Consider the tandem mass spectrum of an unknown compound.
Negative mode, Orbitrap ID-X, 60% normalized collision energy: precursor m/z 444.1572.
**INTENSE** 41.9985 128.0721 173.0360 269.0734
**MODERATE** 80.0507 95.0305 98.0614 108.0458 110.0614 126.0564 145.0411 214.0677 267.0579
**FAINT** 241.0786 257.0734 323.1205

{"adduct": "[M+HCOO]-", "formula": "C21H22FN3O4", "smiles": "NC(=O)C1(CNC(=O)c2cccc(NC(=O)c3ccc(F)cc3)c2)CCOCC1"}
